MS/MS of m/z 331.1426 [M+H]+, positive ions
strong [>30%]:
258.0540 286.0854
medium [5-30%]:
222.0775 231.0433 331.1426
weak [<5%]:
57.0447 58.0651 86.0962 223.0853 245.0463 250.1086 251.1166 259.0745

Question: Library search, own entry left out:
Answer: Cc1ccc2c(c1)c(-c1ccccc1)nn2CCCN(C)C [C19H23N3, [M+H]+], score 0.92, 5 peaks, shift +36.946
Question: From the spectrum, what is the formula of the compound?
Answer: C16H19ClN6
Question: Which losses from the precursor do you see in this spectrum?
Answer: C2H7N (dimethylamine or ethylamine) to 286.0854
Question: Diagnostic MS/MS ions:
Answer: 58.0651 = dimethyliminium
Question: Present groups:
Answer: tertiary amine, benzene ring, pyrazole, pyrimidine, aryl chloride
Question: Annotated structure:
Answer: CN(C)CCCNc1ncnc2c1cnn2-c1ccc(Cl)cc1
Question: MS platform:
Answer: Orbitrap ID-X
Question: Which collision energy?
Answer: stepped or merged NCE 20/30/60
